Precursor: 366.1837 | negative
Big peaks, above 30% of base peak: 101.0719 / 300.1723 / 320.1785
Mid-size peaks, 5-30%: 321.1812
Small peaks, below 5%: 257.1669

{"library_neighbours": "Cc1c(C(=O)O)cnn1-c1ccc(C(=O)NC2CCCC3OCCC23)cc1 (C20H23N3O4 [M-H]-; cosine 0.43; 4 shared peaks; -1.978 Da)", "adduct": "[M+HCOO]-", "formula": "C17H24FN3O2", "fragments": "320.1785 C17H23FN3O2-, 300.1723 C17H22N3O2-, 101.0719 C4H9N2O-", "neutral_losses": "CH2O2 (formic acid from the adduct) to 320.1785", "smiles": "CCNC(=O)CNC(=O)NC(c1ccccc1F)C1CCCC1", "instrument": "Bruker timsTOF Pro 2", "collision_energy": "20 eV", "ccs": "187.9"}
